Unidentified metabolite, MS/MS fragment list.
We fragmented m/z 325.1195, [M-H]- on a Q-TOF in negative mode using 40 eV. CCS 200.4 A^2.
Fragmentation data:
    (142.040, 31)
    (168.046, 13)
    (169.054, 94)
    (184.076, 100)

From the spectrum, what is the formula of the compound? C18H18N2O4. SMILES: COc1ccc(-c2cncc(C(=O)N3CCC(C(=O)O)C3)c2)cc1. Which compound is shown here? 1-[5-(4-methoxyphenyl)pyridine-3-carbonyl]pyrrolidine-3-carboxylic acid.
